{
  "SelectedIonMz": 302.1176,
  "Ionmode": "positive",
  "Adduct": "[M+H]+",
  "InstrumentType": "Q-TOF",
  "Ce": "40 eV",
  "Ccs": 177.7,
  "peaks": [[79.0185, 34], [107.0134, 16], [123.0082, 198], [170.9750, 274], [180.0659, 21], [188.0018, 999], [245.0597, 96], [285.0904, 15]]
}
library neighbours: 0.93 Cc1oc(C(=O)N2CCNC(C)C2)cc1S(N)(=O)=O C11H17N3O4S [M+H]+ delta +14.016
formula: C12H19N3O4S
groups: amide; secondary amine; sulfonamide; piperazine; furan
name: 5-(3,5-dimethylpiperazine-1-carbonyl)-2-methylfuran-3-sulfonamide
smiles: Cc1oc(C(=O)N2CC(C)NC(C)C2)cc1S(N)(=O)=O
